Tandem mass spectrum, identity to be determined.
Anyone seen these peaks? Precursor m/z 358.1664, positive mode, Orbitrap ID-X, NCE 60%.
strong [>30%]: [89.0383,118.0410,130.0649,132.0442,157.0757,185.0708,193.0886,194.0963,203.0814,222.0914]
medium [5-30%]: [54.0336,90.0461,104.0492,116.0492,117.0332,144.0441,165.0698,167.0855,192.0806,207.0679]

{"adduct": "[M+H]+", "neutral_mass": "357.1590", "formula": "C21H19N5O", "rdbe": "15", "smiles": "O=C(Nc1ccc(Cn2ccnc2)cc1)c1cccc(Cn2ccnc2)c1"}
